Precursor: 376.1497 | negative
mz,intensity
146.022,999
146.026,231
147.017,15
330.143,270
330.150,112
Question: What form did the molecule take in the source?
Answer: [M+HCOO]-
Question: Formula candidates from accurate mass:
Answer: C15H20F3N3O2 (+2.2 ppm), C9H25N5O6S (-3.2 ppm), C18H17N7 (-9.2 ppm); 43 CHNOPSFCl formulas within 10 ppm
Question: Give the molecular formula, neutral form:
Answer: C15H20F3N3O2
Question: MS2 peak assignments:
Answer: 330.143 C15H19F3N3O2-, 146.022 C6H3F3N-
Question: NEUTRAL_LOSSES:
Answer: CH2O2 (formic acid from the adduct) to 330.143
Question: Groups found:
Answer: amide; tertiary amine; pyridine; morpholine; trifluoromethyl
Question: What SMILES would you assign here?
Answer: C1CN(C(C)(C)CNC(=O)c2ccc(C(F)(F)F)nc2)CCO1
Question: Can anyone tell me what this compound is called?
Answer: N-[2-methyl-2-(morpholin-4-yl)propyl]-6-(trifluoromethyl)pyridine-3-carboxamide
Question: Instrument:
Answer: Bruker timsTOF Pro 2
Question: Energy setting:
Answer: 40 eV
Question: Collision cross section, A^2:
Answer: 184.9
